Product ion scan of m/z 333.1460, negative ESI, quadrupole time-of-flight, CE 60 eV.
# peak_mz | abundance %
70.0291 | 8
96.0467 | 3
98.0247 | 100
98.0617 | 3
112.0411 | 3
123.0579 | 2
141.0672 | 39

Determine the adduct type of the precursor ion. [M-H]-
What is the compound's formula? C17H22N2O5
Canonical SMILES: CN1CC(C(=O)NCc2ccc(OCCCC(=O)O)cc2)CC1=O
